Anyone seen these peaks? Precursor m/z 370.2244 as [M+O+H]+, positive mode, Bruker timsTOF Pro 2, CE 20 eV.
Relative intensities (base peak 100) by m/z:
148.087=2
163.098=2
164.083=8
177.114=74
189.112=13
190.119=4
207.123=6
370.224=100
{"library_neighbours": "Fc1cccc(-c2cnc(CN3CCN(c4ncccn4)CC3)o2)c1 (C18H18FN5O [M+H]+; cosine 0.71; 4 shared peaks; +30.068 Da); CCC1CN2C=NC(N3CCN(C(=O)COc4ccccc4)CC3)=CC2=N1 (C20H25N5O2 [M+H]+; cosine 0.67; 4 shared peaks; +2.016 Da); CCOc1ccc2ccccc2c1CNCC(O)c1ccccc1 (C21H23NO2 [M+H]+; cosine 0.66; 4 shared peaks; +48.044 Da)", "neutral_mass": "353.2216", "formula": "C20H27N5O", "fragments": "207.123 C10H15N4O+; 189.112 C10H13N4+; 177.114 C9H13N4+", "smiles": "Cc1nnc(C2CN(C)CC23CN(C(=O)CCc2ccccc2C)C3)[nH]1"}
